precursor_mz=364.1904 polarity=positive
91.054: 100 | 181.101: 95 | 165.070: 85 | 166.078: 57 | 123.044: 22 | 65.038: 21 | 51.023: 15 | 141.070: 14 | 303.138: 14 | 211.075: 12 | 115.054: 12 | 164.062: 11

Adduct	[M+H]+
Candidate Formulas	C10H28Cl2FN9 (+0.7 ppm), C23H25NO3 (-0.9 ppm), C20H26FNO4 (-4.0 ppm); 24 CHNOPSFCl formulas within 5 ppm
Formula	C23H25NO3
Fragments	181.101 C14H13+, 165.070 C13H9+, 91.054 C7H7+
Smiles	OCCNCc1ccc(OCc2ccccc2)c(OCc2ccccc2)c1
Instrument	Orbitrap ID-X, MSn scans merged into one pseudo-MS2
Collision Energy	NCE 15/20/40/60 merged
